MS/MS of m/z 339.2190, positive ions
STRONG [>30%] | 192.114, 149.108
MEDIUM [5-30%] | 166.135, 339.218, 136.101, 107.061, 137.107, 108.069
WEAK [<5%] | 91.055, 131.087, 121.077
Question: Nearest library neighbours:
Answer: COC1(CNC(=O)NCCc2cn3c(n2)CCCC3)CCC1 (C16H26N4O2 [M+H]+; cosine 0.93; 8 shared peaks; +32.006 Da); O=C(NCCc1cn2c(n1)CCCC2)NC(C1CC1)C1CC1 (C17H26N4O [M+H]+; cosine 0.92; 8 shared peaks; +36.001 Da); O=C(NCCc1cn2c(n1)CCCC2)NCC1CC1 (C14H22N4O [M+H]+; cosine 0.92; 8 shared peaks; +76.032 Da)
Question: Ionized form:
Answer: [M+H]+
Question: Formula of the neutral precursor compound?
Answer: C20H26N4O
Question: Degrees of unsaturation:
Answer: 10
Question: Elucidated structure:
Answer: O=C(NCCc1cn2c(n1)CCCC2)NCC1CC1c1ccccc1
Question: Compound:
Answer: 1-(2-{5H,6H,7H,8H-imidazo[1,2-a]pyridin-2-yl}ethyl)-3-[(2-phenylcyclopropyl)methyl]urea
Question: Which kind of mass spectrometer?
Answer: Bruker timsTOF Pro 2
Question: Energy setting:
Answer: stepped 20/40/60 eV
Question: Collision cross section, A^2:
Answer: 180.7
